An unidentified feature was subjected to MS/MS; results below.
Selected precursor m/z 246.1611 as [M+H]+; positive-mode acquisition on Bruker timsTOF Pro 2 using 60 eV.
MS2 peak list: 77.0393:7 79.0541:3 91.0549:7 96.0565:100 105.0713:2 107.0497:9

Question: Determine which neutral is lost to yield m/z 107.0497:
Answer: C7H13N3
Question: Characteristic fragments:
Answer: 77.0393 = phenyl
Question: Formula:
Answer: C14H19N3O
Question: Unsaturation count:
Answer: 7
Question: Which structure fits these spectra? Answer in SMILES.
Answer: c1ccc(C(C)(C)C)c(OCc2ncnn2C)c1
